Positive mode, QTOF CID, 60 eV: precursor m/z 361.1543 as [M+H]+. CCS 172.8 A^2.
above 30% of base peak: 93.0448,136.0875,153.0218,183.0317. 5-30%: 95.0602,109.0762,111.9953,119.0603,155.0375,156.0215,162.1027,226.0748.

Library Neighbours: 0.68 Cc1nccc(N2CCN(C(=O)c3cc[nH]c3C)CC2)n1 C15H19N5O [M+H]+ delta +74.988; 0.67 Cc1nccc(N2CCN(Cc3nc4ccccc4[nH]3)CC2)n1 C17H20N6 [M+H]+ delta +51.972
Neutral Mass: 360.1465
Candidate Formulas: C17H21ClN6O (+1.4 ppm), C15H31ClFO2PS (+4.2 ppm), C14H21FN4O6 (+7.0 ppm); 87 CHNOPSFCl formulas within 10 ppm
Formula: C17H21ClN6O
Fragments: 183.0317 C8H8ClN2O+; 136.0875 C7H10N3+; 93.0448 C5H5N2+
Smiles: Cc1nccnc1N1CCN(c2ncc(C(=O)N(C)C)cc2Cl)CC1
